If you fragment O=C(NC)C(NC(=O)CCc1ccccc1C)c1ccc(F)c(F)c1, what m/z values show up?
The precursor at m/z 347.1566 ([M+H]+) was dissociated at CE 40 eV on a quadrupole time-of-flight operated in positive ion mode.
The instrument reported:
91.0539 30 C7H7+
105.0702 282 C8H9+
115.0353 36 C6H5F2+
117.0701 28 C9H9+
119.0857 363 C9H11+
142.0469 999 C7H6F2N+
156.0626 599 C8H8F2N+
184.0578 41 C9H8F2NO+
CCS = 173.3
